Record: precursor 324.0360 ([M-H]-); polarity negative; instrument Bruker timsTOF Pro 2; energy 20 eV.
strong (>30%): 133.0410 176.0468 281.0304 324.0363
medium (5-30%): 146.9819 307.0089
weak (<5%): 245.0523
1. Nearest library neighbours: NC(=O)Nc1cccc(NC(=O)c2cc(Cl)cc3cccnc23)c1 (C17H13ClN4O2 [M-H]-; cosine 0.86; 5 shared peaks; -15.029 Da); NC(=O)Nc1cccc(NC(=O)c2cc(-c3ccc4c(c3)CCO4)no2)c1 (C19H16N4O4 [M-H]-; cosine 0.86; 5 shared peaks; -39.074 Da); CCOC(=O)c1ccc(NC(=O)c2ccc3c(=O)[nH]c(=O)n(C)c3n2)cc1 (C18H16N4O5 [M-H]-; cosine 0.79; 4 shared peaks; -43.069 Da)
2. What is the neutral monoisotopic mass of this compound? 325.0430
3. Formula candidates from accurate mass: C14H10ClF2N3O2 (+1.0 ppm), C13H10F2N3O3P (+1.5 ppm), C7H7ClF3N9O (+5.7 ppm), C7H12F5N5S2 (-6.6 ppm); 79 CHNOPSFCl formulas within 10 ppm
4. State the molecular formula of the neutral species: C14H10ClF2N3O2
5. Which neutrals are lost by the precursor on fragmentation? H3N (ammonia) to 307.0089; CHNO (isocyanic acid) to 281.0304
6. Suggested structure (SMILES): NC(=O)Nc1cccc(NC(=O)c2cc(F)c(F)cc2Cl)c1
